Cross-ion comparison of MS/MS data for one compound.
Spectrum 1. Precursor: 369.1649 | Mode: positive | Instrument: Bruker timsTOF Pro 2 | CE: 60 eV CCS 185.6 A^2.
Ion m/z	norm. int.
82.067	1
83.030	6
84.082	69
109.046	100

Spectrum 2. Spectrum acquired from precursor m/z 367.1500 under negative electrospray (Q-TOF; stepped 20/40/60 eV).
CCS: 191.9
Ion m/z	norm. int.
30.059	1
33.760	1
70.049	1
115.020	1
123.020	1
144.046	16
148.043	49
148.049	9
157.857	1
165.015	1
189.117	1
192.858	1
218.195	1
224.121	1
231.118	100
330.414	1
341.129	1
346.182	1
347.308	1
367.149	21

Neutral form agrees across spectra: 368.1576 from 369.1649 as [M+H]+, 368.1573 from 367.1500 as [M-H]-.
Q: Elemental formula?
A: C18H25FN2O3S
Q: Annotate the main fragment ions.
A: from the [M-H]- precursor, 148.043 C5H10NO2S-, 144.046 C9H6NO-
Q: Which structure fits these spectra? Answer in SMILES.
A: c1cc(F)ccc1CC(=O)N1CCCC(S(=O)(=O)NC2CCCC2)C1
